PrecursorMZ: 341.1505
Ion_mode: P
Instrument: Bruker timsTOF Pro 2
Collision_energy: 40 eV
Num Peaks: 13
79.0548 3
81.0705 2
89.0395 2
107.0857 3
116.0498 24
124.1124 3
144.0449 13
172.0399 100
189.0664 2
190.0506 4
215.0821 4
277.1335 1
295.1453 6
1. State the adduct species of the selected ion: [M+H]+
2. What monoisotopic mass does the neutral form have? 340.1423
3. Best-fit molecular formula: C19H20N2O4
4. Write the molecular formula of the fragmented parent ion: C19H21N2O4+
5. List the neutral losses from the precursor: CH2O2 (formic acid (or H2O + CO)) to 295.1453
6. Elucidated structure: O=C(O)C1CC2CCCCC2N1C(=O)c1coc(-c2ccccc2)n1
7. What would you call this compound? 1-(2-phenyl-1,3-oxazole-4-carbonyl)-octahydro-1H-indole-2-carboxylic acid
